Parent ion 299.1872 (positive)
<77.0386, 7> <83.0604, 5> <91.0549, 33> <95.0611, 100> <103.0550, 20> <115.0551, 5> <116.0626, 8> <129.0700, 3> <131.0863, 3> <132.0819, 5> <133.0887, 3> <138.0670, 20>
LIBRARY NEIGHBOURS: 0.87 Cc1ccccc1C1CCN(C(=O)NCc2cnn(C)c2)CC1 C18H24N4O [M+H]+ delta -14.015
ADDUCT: [M+H]+
CANDIDATE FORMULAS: C17H22N4O (+1.9 ppm), C17H30S2 (+3.5 ppm), C12H22F4N4 (+6.3 ppm); 18 CHNOPSFCl formulas within 10 ppm
FORMULA: C17H22N4O
FRAGMENTS: 138.0670 C6H8N3O+; 116.0626 C9H8+; 103.0550 C8H7+; 95.0611 C5H7N2+; 91.0549 C7H7+
DIAGNOSTIC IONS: 77.0386 = phenyl
GROUPS: urea, benzene ring, pyrazole
SMILES: CN(CC1(c2ccccc2)CC1)C(=O)NCc1ccnn1C
INSTRUMENT: Bruker timsTOF Pro 2
COLLISION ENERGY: 60 eV
CCS: 171.4
